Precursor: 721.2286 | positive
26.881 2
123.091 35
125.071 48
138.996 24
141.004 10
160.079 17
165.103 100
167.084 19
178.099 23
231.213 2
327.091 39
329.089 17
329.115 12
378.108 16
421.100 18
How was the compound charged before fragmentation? [2M+H]+. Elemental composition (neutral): C16H17ClN6O2. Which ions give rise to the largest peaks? 165.103 C9H13N2O+, 125.071 C6H9N2O+, 123.091 C7H11N2+. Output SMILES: O=C1CC2CCC(CN1)N2C(=O)Cn1nnc(-c2ccc(Cl)cc2)n1. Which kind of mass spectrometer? Bruker timsTOF Pro 2. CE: 60 eV. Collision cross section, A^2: 249.8.
